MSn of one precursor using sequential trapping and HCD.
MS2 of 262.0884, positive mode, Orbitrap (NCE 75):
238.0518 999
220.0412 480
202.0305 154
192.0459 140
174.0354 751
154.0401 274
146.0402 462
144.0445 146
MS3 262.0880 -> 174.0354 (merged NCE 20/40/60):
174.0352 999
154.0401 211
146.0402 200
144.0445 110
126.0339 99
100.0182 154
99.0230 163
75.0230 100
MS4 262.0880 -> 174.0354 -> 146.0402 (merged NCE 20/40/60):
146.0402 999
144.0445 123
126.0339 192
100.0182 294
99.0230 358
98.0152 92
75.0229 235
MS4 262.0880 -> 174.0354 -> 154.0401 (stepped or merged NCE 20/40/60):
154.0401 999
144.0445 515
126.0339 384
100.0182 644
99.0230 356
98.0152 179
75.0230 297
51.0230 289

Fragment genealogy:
C14H13FNO3+ -(C4H8O2)-> C10H5FNO+ -(CO)-> C9H5FN+
{"adduct": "[M+H]+", "formula": "C14H12FNO3", "class": "Organoheterocyclic compounds > Quinolines and derivatives > Quinoline carboxylic acids", "smiles": "C1(C)CCc2cc(F)cc3c(=O)c(C(=O)O)cn1c23", "name": "flumequine"}
